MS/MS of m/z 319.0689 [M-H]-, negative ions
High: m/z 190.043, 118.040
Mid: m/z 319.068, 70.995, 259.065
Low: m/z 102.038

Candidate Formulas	C14H16N4OS2 (-1.2 ppm), C21H14ClF (-2.0 ppm), C10H19ClF2N2O3S (-3.5 ppm), C9H16F3N2O5P (+4.0 ppm); 41 CHNOPSFCl formulas within 5 ppm
Formula	C14H16N4OS2
Name	N-[4-METHYL-5-(THIOMORPHOLINE-4-CARBONYL)-1,3-THIAZOL-2-YL]PYRIDIN-2-AMINE
Smiles	Cc1nc(Nc2ccccn2)sc1C(=O)N1CCSCC1
Instrument	Orbitrap ID-X
Collision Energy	NCE 45%
